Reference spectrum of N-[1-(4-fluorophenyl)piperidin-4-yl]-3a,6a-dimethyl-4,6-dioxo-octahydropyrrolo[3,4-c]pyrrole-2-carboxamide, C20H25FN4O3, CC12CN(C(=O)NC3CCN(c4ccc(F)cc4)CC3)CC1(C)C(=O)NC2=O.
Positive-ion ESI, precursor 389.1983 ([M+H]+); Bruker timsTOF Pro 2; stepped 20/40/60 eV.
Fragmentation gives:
389.201:999 178.104:480 221.109:334 124.057:146 195.078:93 150.072:69 278.151:52 122.041:50 176.088:38 124.076:31 169.098:24
CCS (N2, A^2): 193.2
